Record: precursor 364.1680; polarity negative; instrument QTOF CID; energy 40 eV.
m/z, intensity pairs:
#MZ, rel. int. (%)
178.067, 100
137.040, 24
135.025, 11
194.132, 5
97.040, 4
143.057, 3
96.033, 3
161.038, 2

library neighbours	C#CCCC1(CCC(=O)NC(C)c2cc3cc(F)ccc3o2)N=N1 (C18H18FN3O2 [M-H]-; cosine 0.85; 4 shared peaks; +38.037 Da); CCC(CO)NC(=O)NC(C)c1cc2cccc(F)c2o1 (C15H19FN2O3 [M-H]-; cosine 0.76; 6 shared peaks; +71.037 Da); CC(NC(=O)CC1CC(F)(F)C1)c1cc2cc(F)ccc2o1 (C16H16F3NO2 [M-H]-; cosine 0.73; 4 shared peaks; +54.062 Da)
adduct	[M+HCOO]-
formula	C17H22FN3O2
precursor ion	C18H23FN3O4-
groups	tertiary amine; urea; benzene ring; piperidine; furan; aryl fluoride
smiles	C1CC(NC(=O)NC(C)c2cc3cc(F)ccc3o2)CCN1C
